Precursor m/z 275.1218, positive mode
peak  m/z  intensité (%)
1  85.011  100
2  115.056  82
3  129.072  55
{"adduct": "[M+H-H2O]+", "neutral_mass": "292.1245", "formula": "C15H20N2O2S", "groups": "urea; benzene ring", "smiles": "c1ccc2c(c1)C(C)C(NC(=O)NC1CCS(=O)C1)C2", "name": "rac-3-[(1R,2S)-1-methyl-2,3-dihydro-1H-inden-2-yl]-1-(1-oxo-1lambda4-thiolan-3-yl)urea", "instrument": "Bruker timsTOF Pro 2", "collision_energy": "60 eV", "ccs": "158.7"}
